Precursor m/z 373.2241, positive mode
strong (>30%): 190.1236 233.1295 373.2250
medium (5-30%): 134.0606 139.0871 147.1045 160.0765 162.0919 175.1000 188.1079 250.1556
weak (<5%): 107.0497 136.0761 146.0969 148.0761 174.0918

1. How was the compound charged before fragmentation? [M+H]+
2. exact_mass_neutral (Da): 372.2161
3. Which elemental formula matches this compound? C20H28N4O3
4. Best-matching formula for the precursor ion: C20H29N4O3+
5. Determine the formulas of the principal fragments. 233.1295 C13H17N2O2+, 190.1236 C12H16NO+, 175.1000 C9H11N4+, 162.0919 C10H12NO+, 134.0606 C8H8NO+
6. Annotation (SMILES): COc1cccc(N2CCCC(NC(=O)N3CCN(C4CC4)C(=O)C3)C2)c1
7. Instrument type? Bruker timsTOF Pro 2
8. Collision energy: stepped 20/40/60 eV
9. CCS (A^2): 198.7
